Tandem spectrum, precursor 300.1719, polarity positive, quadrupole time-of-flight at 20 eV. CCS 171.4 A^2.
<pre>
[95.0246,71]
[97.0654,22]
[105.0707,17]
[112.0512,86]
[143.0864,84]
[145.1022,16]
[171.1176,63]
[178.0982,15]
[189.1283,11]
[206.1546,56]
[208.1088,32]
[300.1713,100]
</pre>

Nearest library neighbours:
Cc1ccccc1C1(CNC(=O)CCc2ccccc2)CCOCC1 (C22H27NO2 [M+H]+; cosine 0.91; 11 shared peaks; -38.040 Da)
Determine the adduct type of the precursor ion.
[M+H]+
Formula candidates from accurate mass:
C16H26ClNO2 (-1.9 ppm), C11H23F2N3O4 (-3.5 ppm), C17H21N3O2 (+4.2 ppm), C9H26ClN7S (-4.2 ppm), C14H25ClF3N (+6.2 ppm); 22 CHNOPSFCl formulas within 10 ppm
Suggest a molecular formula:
C17H21N3O2
Main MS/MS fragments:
143.0864 C11H11+; 112.0512 C4H6N3O+; 95.0246 C4H3N2O+
Suggested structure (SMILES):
Cc1ccccc1C1(CNC(=O)c2cn[nH]c2)CCOCC1
